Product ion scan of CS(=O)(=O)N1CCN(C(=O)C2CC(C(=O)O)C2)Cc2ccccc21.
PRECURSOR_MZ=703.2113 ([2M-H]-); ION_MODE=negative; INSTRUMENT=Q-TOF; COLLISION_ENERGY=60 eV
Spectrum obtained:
strong (>30%): 168.067
medium (5-30%): 124.077 225.070 273.125 351.102
weak (<5%): 145.077
Ion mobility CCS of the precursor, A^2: 242.1
